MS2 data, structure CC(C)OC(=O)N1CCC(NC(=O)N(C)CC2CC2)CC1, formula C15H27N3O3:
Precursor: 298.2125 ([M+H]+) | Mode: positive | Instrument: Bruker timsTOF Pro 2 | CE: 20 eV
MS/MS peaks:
strong (>30%): 86.0970 [C5H12N+] 112.0766 [C6H10NO+] 127.0876 [C6H11N2O+] 238.1558 [C12H20N3O2+] 256.1659 [C12H22N3O3+] 298.2128 [C15H28N3O3+]
medium (5-30%): 84.0811 [C5H10N+] 128.0718 [C6H10NO2+] 129.1031 [C6H13N2O+] 145.0988 [C6H13N2O2+] 171.0780 [C7H11N2O3+] 181.1340 [C10H17N2O+] 199.1444 202.1195 [C8H16N3O3+] 212.1758 [C11H22N3O+] 213.1240 [C10H17N2O3+]
weak (<5%): 182.1182 184.1090 [C8H14N3O2+] 244.1657 [C11H22N3O3+]
